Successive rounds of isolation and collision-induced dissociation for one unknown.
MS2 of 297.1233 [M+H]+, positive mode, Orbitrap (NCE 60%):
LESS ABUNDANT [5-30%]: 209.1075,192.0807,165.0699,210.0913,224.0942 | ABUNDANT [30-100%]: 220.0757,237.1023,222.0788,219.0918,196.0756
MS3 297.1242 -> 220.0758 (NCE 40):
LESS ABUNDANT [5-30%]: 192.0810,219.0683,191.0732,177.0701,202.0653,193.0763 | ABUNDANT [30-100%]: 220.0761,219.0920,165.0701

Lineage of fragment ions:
C17H17N2O3+ -(C2H7NO2)-> C15H10NO+
Which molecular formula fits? C17H16N2O3. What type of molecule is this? Indoles and derivatives / Indolines. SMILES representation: Cc1c[nH]c(C=C2C(=O)Nc3ccccc32)c1CCC(=O)O.
